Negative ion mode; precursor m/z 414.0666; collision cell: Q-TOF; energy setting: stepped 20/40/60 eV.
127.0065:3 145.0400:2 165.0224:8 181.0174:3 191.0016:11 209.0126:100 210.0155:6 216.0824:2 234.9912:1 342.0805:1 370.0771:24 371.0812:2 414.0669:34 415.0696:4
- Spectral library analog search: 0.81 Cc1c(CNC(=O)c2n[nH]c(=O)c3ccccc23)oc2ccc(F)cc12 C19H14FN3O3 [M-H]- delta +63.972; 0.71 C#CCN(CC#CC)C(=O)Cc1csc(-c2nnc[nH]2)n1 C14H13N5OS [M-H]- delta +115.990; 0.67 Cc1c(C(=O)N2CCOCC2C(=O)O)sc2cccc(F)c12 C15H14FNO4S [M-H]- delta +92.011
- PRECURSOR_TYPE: [M-H]-
- Give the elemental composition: C20H15ClFN3O4
- What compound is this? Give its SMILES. O=C(OCc1cc(=O)n2cc(Cl)ccc2n1)C1CCN(c2ccc(F)cc2)C1=O
